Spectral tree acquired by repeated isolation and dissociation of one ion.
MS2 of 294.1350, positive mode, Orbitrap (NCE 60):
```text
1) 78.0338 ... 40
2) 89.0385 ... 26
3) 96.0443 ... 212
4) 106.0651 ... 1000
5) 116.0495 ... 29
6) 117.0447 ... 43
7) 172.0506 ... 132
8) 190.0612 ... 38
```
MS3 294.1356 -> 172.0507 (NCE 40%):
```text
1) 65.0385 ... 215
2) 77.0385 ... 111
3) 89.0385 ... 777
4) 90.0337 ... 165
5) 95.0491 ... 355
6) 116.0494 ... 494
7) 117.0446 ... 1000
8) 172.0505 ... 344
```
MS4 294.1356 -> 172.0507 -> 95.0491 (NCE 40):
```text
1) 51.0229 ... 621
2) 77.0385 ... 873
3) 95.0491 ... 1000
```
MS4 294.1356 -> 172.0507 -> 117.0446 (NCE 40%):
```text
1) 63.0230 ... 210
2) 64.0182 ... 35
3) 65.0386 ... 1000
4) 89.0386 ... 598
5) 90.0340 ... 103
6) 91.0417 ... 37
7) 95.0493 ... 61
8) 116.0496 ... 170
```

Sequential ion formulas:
C16H16N5O+ -(C7H10N2)-> C9H6N3O+ -(C2HNO)-> C7H5N2+
Selected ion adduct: [M+H]+
Predicted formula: C16H15N5O
Resolved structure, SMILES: CC(NC(=O)c1cnn(-c2ccccc2)n1)c1ccccn1
